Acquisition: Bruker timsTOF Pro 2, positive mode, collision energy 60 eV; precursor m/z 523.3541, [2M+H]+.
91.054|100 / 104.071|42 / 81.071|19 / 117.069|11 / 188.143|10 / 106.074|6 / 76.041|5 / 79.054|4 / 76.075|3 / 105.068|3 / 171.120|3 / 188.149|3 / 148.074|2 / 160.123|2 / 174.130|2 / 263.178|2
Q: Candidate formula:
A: C16H23NO2
Q: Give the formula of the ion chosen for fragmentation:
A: C32H47N2O4+
Q: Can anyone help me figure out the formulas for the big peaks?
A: 188.143 C13H18N+; 117.069 C9H9+; 104.071 C4H10NO2+; 91.054 C7H7+; 81.071 C6H9+; 79.054 C6H7+; 76.075 C3H10NO+; 76.041 C2H6NO2+
Q: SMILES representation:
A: CCOCC(=O)NC1CCC(Cc2ccccc2)C1
